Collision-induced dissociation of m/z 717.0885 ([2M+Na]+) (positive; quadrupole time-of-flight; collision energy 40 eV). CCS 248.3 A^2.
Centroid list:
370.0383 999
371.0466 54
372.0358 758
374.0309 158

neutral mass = 347.0491
formula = C15H16Cl2FNO3
fragments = 370.0383 C15H16Cl2FNNaO3+
